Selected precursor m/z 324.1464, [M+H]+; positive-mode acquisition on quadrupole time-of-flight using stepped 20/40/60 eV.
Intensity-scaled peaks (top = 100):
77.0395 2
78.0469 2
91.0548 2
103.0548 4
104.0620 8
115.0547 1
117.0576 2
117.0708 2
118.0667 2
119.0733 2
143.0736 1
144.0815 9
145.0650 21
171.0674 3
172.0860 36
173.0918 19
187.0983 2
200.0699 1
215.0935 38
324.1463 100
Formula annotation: C17H17N5O2. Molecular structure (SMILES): CC(NC(=O)c1cc(C2CC2)on1)c1ccc(-n2ccnn2)cc1.
